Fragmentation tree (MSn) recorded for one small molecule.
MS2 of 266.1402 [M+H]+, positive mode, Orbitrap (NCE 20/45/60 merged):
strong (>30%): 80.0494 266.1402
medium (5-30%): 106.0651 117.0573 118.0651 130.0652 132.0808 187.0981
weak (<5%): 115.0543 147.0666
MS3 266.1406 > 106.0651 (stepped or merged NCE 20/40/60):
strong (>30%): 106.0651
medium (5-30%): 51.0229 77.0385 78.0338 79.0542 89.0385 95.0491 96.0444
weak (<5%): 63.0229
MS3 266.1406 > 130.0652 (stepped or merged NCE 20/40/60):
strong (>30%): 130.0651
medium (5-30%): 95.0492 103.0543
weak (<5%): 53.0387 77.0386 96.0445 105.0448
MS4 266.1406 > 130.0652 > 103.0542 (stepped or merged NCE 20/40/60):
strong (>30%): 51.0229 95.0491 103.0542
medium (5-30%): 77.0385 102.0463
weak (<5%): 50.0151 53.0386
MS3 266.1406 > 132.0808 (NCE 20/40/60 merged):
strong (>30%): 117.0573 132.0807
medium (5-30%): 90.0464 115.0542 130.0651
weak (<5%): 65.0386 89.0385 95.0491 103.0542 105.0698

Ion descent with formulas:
C15H16N5+ -(C8H8N4)-> C7H8N+
C15H16N5+ -(C6H8N4)-> C9H8N+ -(CHN)-> C8H7+
C15H16N5+ -(C6H6N4)-> C9H10N+
Formula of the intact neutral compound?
C15H15N5
Tentative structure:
Cc1cc(C#N)nc(N2CCCC2c2cccnc2)n1
